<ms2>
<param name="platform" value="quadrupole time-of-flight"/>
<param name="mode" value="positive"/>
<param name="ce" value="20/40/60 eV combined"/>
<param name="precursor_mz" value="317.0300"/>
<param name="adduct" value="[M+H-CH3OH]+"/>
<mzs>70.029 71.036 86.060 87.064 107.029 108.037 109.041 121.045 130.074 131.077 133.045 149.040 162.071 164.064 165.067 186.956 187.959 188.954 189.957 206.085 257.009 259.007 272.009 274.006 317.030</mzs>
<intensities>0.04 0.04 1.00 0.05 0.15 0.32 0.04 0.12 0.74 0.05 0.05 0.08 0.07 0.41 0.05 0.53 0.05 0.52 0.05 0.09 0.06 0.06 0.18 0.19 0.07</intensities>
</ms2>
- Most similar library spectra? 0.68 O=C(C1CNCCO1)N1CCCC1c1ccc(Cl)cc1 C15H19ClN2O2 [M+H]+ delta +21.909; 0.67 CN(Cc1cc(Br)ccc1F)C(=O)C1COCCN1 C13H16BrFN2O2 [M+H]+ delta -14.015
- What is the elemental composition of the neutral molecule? C13H18BrFN2O3
- Key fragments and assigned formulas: 272.009 C11H12BrFNO+; 206.085 C11H11FN2O+; 186.956 C7H5BrF+; 162.071 C10H9FN+; 130.074 C5H10N2O2+; 108.037 C7H5F+; 107.029 C7H4F+; 86.060 C4H8NO+
- Unsaturation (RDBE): 5
- Assigned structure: C(C(N)=O)N(Cc1cc(Br)ccc1F)CC(OC)OC
- Any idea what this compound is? 2-{[(5-bromo-2-fluorophenyl)methyl](2,2-dimethoxyethyl)amino}acetamide
